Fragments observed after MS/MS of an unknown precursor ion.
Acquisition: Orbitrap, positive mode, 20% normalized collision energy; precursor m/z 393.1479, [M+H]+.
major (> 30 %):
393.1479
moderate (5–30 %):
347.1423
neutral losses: CH2O2 (formic acid (or H2O + CO)) to 347.1423
formula: C19H24N2O5S
smiles: COc1ccc(-c2nc(C)c(C(=O)NC(CC(C)C)C(=O)O)s2)cc1OC
name: EiM08-12818
